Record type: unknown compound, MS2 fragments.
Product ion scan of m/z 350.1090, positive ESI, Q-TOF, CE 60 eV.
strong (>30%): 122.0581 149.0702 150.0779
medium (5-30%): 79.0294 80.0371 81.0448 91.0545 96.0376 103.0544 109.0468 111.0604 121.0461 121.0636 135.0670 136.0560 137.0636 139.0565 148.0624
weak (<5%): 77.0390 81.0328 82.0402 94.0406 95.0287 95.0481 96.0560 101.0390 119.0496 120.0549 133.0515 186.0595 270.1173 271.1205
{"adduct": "[M+H]+", "neutral_mass": "349.1009", "fragments": "150.0779 C6H8N5+, 135.0670 C6H7N4+, 91.0545 C7H7+", "diagnostic_ions": "91.0545 = benzyl/tropylium", "formula": "C15H16FN5O2S", "smiles": "Cc1nnc2ccc(NC(C)c3ccc(S(C)(=O)=O)c(F)c3)nn12"}
